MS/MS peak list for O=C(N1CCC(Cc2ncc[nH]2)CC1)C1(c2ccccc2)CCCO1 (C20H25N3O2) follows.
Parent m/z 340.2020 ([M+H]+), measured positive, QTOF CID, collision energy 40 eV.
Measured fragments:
77.039:6[C6H5+] 105.034:63[C7H5O+] 108.068:3[C6H8N2+] 147.081:100[C10H11O+] 149.108:8[C9H13N2+] 166.134:9[C9H16N3+] 183.124:2[C10H17NO2+]
